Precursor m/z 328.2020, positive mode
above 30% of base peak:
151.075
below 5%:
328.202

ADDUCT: [M+H]+
FORMULA: C19H25N3O2
PRECURSOR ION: C19H26N3O2+
FRAGMENTS: 151.075 C9H11O2+
RDBE: 9
SMILES: COc1ccc(CN2CCN(Cc3ccncc3)CC2)c(OC)c1
INSTRUMENT: Orbitrap ID-X
COLLISION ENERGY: NCE 15%
